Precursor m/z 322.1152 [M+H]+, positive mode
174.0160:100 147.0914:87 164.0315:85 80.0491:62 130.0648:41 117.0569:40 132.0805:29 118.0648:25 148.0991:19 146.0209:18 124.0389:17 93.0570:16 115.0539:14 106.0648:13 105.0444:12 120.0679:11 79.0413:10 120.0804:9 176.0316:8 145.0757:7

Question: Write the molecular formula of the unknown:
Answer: C16H14F3N3O
Question: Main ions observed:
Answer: 174.0160 C7H3F3NO+; 147.0914 C9H11N2+; 80.0491 C5H6N+
Question: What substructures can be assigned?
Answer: amide; pyridine; pyrrolidine; trifluoromethyl
Question: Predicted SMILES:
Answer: O=C(c1ccc(C(F)(F)F)nc1)N1CCCC1c1cccnc1
Question: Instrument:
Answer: Orbitrap ID-X
Question: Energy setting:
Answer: 60% (normalized)
